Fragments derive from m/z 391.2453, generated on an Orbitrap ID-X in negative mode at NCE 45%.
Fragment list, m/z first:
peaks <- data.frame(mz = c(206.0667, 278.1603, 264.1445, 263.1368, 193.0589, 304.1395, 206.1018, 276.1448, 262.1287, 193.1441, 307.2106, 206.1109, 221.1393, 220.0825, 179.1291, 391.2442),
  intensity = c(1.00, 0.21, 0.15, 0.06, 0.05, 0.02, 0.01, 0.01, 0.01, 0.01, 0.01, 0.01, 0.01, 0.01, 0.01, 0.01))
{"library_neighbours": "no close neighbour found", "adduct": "[M-H]-", "neutral_mass": "392.2536", "formula": "C19H32N6O3", "smiles": "CC(C)CCNC(=O)Cn1c(NCCC(C)C)nc2c1c(=O)n(C)c(=O)n2C"}
